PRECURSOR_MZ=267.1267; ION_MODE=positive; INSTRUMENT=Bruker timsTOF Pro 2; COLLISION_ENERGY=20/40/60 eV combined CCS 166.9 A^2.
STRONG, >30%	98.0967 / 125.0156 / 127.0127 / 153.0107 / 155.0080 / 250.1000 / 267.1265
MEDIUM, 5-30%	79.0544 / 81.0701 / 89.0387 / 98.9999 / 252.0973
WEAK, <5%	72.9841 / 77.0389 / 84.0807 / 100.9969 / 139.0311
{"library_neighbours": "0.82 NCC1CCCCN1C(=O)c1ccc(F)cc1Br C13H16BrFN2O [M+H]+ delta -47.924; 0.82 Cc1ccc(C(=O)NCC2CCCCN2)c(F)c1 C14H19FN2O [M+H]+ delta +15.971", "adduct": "[M+H]+", "candidate_formulas": "C14H19ClN2O (+3.1 ppm), C12H15FN4O2 (+5.7 ppm), C10H23N2O2PS (-8.9 ppm); 18 CHNOPSFCl formulas within 10 ppm", "formula": "C14H19ClN2O", "fragments": "250.1000 C14H17ClNO+, 153.0107 C8H6ClO+, 125.0156 C7H6Cl+", "diagnostic_ions": "125.0156 = chlorobenzyl", "rdbe": "6", "groups": "amide; primary amine; benzene ring; piperidine; aryl chloride", "smiles": "Cc1cc(C(=O)N2CCCCC2CN)ccc1Cl"}
